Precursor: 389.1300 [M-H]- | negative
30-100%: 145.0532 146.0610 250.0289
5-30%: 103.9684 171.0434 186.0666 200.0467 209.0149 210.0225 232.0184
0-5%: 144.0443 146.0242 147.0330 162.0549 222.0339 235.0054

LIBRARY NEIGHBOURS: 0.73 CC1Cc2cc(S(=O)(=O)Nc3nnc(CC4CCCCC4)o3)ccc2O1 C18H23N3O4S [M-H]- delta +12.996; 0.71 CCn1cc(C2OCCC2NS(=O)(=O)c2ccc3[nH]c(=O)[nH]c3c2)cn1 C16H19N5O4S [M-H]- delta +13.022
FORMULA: C18H22N4O4S
FRAGMENTS: 250.0289 C10H8N3O3S-, 232.0184 C10H6N3O2S-, 210.0225 C9H8NO3S-, 146.0610 C9H8NO-
GROUPS: lactam, sulfonamide, benzene ring
SMILES: CN1C(=O)Cc2cc(S(=O)(=O)Nc3nnc(CC4CCCCC4)o3)ccc21
INSTRUMENT: Bruker timsTOF Pro 2
COLLISION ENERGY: 60 eV
CCS: 209.2
